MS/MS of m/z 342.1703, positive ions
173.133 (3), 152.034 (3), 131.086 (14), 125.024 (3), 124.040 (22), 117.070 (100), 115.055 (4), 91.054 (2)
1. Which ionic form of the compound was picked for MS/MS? [M+H]+
2. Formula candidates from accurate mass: C20H23NO4 (+0.9 ppm), C18H20FN5O (-6.3 ppm), C17H27NO4S (-9.0 ppm); 41 CHNOPSFCl formulas within 10 ppm
3. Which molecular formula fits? C20H23NO4
4. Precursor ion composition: C20H24NO4+
5. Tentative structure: CC(C)C1CCc2ccccc2C1NC(=O)c1ccoc1CC(=O)O
6. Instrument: Bruker timsTOF Pro 2
7. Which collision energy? 40 eV
8. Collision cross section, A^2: 182.5
